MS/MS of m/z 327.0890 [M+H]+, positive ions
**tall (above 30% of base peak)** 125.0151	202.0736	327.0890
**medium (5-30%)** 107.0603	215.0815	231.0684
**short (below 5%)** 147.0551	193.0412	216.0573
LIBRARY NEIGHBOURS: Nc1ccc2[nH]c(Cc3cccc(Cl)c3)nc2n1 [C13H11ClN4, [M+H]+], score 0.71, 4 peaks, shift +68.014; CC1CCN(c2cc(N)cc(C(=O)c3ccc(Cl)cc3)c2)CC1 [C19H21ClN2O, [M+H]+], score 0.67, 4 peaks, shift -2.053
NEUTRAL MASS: 326.0822
FORMULA: C18H15ClN2O2
FRAGMENTS: 231.0684 C13H12ClN2+, 215.0815 C12H11N2O2+, 202.0736 C11H10N2O2+, 125.0151 C7H6Cl+, 107.0603 C6H7N2+
DIAGNOSTIC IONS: 125.0151 = chlorobenzyl
RDBE: 12
SMILES: O=C(Nc1ccc(NCc2ccc(Cl)cc2)cc1)c1ccco1
NAME: N-{4-[(4-chlorobenzyl)amino]phenyl}furan-2-carboxamide
INSTRUMENT: Orbitrap ID-X
COLLISION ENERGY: 20% (normalized)
